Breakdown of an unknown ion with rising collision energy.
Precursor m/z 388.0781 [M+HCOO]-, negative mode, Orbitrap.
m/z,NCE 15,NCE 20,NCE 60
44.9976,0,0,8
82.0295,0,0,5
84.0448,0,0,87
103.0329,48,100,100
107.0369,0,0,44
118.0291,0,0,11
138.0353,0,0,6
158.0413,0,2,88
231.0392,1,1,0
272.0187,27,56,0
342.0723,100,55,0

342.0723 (C14H14F2N3O3S-) is most intense at low collision energy but is overtaken by 103.0329 (C3H7N2S-) at high collision energy.
Fragments	342.0723 C14H14F2N3O3S-; 118.0291 C7H4NO-; 107.0369 C6H5NO-; 103.0329 C3H7N2S-; 84.0448 C4H6NO-
Formula	C14H15F2N3O3S
Smiles	CN=C1SC(CC(=O)Nc2ccc(OC(F)F)cc2)C(=O)N1C
